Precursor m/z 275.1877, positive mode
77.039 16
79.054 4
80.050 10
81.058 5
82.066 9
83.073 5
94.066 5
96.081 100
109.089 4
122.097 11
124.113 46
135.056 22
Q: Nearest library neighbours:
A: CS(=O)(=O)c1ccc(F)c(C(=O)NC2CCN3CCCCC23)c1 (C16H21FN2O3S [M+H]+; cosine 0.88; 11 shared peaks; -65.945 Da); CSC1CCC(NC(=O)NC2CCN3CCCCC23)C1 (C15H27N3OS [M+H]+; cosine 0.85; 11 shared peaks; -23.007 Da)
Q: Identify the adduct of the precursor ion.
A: [M+H]+
Q: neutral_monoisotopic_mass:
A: 274.1794
Q: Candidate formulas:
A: C13H27N2O2P (-2.2 ppm), C14H27ClN2O (-2.8 ppm), C15H22N4O (+3.9 ppm), C15H30S2 (+5.6 ppm), C12H26N4OS (-8.4 ppm); 9 CHNOPSFCl formulas within 10 ppm
Q: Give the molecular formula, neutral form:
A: C15H22N4O
Q: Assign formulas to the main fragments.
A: 135.056 C7H7N2O+; 124.113 C8H14N+; 122.097 C8H12N+; 96.081 C6H10N+; 82.066 C5H8N+; 81.058 C5H7N+; 80.050 C5H6N+; 77.039 C6H5+
Q: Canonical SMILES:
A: O=C(NC1CCN2CCCCC12)c1cc(C2CC2)[nH]n1
Q: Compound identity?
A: 5-cyclopropyl-N-(octahydroindolizin-1-yl)-1H-pyrazole-3-carboxamide
Q: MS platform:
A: Bruker timsTOF Pro 2
Q: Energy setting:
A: 60 eV
Q: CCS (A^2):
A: 169.1
